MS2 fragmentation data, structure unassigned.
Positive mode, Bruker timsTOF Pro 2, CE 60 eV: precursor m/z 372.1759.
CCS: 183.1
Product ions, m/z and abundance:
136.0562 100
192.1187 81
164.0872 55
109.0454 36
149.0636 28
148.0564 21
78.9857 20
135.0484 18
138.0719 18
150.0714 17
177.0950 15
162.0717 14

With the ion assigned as [M+H]+, the free molecule has mass 372.1759 - 1.0073 = 371.1686.
68 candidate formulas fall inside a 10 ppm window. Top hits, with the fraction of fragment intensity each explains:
C17H26FN3O3S +2.0 ppm, 100%
C20H22F5N +3.7 ppm, 95%
C18H19F2N7 +4.4 ppm, 95%
Peak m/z 78.9857 is consistent with CH3O2S+, a subformula of C17H26FN3O3S but not of C20H22F5N.
Of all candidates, C17H26FN3O3S explains the product ions best (+2.0 ppm, RDBE 6).
Fragment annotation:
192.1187 C12H15FN+, loss of C5H12N2O3S
164.0872 C10H11FN+, loss of C7H16N2O3S
148.0564 C9H7FN+, loss of C8H20N2O3S
136.0562 C8H7FN+, loss of C9H20N2O3S
109.0454 C7H6F+, loss of C10H21N3O3S; fluorobenzyl
Name: 1-[1-(4-fluoro-2-methylphenyl)piperidin-3-yl]-3-(2-methanesulfonylethyl)-3-methylurea; Formula: C17H26FN3O3S; SMILES: Cc1cc(F)ccc1N1CCCC(NC(=O)N(C)CCS(C)(=O)=O)C1
Remember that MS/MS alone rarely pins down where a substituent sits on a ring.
